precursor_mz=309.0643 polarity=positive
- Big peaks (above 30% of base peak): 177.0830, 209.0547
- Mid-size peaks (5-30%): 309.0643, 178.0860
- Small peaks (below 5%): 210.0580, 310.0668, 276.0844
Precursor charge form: [M+H]+. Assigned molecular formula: C13H13FN4S2. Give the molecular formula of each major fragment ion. 209.0547 C10H10FN2S+, 177.0830 C10H10FN2+. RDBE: 9. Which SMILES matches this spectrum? CCn1c(CSc2nnc(C)s2)nc2cc(F)ccc21. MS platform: Bruker timsTOF Pro 2. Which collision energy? 20 eV. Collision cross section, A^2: 167.7.
